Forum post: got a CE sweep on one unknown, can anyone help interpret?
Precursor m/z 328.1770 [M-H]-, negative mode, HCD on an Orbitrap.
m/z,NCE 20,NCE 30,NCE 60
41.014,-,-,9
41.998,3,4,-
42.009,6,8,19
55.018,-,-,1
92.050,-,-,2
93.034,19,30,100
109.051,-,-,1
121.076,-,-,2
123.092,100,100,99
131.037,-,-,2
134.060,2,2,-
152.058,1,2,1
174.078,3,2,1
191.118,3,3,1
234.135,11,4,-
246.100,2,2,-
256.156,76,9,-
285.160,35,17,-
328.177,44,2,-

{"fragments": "256.156 C14H18N5-; 234.135 C11H16N5O-; 93.034 C6H5O-", "formula": "C17H23N5O2", "smiles": "CC(Oc1ccccc1)C(=O)NCc1nnnn1C1CCCCC1"}
